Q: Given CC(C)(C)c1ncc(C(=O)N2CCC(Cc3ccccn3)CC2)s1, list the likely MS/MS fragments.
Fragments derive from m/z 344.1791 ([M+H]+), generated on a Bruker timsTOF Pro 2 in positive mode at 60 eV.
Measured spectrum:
strong (>30%): 83.991 [C3H2NS+] 140.053 [C7H10NS+]
medium (5-30%): 168.048 [C8H10NOS+]
weak (<5%): 131.073 [C9H9N+] 93.058 [C6H7N+] 130.066 [C9H8N+] 106.065 [C7H8N+] 160.112 [C11H14N+] 125.030 [C6H7NS+] 96.081 [C6H10N+] 94.065 [C6H8N+]
Ion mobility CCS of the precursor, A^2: 187.3
